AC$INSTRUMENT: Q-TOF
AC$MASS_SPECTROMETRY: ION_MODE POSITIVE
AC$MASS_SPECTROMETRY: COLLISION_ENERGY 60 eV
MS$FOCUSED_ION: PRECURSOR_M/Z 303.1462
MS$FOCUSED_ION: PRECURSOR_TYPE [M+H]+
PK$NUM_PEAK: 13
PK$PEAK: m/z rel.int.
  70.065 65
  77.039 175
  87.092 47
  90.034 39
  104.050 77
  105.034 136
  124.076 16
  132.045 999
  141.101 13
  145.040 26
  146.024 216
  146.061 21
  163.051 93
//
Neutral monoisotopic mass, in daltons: 302.1379
Determine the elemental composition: C15H18N4O3
What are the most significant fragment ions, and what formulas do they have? 163.051 C8H7N2O2+, 146.024 C8H4NO2+, 105.034 C7H5O+, 104.050 C7H6N+, 90.034 C6H4N+, 87.092 C4H11N2+, 77.039 C6H5+, 70.065 C4H8N+
Substructure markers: 77.039 = phenyl; 70.065 = pyrrolinium (proline/pyrrolidine immonium)
Best-matching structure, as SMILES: NC1CCN(C(=O)CCn2c(=O)[nH]c(=O)c3ccccc32)C1
Name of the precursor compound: 1-[3-(3-aminopyrrolidin-1-yl)-3-oxopropyl]-1,2,3,4-tetrahydroquinazoline-2,4-dione
